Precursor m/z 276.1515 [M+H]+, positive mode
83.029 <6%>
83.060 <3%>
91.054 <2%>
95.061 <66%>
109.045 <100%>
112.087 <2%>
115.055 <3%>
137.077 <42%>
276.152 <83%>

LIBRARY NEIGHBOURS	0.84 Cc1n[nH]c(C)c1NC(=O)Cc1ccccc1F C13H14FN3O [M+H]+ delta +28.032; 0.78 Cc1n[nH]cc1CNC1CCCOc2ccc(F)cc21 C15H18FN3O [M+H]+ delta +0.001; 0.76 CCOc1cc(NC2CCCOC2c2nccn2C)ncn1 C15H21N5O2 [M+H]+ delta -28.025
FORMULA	C15H18FN3O
FRAGMENTS	137.077 C9H10F+, 109.045 C7H6F+, 95.061 C5H7N2+
SMILES	Cn1ccnc1CNC(=O)C(C)(C)c1ccccc1F
INSTRUMENT	Bruker timsTOF Pro 2
COLLISION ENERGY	20/40/60 eV combined
CCS	161.6
